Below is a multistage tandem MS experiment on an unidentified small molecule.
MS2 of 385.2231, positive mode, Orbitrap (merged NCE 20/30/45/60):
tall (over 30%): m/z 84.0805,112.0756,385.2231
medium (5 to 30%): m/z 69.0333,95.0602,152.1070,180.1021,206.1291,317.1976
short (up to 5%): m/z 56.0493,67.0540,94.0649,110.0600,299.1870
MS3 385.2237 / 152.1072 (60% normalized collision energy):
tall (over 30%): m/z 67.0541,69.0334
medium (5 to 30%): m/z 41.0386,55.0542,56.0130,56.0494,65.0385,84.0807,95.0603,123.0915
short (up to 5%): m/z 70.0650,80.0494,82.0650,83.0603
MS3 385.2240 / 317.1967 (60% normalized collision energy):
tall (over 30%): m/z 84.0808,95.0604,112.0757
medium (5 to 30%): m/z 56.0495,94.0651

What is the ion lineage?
C21H29N4O3+, minus C12H15N3O2 gives C9H14NO+
C21H29N4O3+, minus C4H4O gives C17H25N4O2+
Which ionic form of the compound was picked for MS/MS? [M+H]+. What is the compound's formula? C21H28N4O3. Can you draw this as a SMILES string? O=C(Nc1ccccn1)C1CCN(C(=O)C2CCN(C(=O)C3CC3)CC2)CC1.
